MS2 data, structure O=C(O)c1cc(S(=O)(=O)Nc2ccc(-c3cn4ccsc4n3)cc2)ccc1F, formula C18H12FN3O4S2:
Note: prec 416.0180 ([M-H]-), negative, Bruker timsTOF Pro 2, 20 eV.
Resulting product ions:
- Dominant (>30%): 158.9923	352.0223	372.0284
- Intermediate (5-30%): 229.0303
- Minor (<5%): 374.0261	416.0169
CCS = 189.6
